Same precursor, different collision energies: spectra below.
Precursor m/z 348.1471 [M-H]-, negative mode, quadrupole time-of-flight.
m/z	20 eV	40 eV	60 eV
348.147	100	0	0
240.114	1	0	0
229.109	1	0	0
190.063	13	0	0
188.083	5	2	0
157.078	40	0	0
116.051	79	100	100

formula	C19H19N5O2
smiles	Cc1cc(C(=O)Nc2cccc(C(=O)N(C)C)n2)nn1-c1ccccc1
